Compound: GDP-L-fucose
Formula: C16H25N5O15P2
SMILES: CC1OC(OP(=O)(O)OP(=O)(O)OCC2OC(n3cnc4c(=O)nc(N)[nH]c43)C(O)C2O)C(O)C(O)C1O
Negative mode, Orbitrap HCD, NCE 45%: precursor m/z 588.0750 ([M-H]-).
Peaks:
78.9583=1.00, 158.9244=0.70, 150.0412=0.47, 344.0390=0.21, 272.9555=0.17, 304.9825=0.09, 424.0054=0.07, 96.9690=0.07
